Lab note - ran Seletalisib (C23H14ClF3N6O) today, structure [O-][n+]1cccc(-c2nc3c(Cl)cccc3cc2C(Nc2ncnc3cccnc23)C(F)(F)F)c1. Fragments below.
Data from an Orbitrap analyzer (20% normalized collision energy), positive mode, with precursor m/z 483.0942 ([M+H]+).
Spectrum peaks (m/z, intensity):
s (above 30% of base peak): [483.0943 [C23H15ClF3N6O+]]
m (5-30%): [147.0662 [C7H7N4+], 319.0245 [C16H7ClF3N2+], 443.0819 [C23H13ClFN6O+]]
